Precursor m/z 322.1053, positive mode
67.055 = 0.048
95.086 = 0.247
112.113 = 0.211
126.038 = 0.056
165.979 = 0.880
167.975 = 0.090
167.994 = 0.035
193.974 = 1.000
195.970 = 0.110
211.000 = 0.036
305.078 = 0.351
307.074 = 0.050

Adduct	[M+H]+
Formula	C15H19N3OS2
Fragments	305.078 C15H17N2OS2+, 193.974 C8H4NOS2+, 165.979 C7H4NS2+
Smiles	CC1CCCN(C(=O)c2cnc(-c3cccs3)s2)C1CN
Instrument	Bruker timsTOF Pro 2
Collision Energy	40 eV
Ccs	180.0
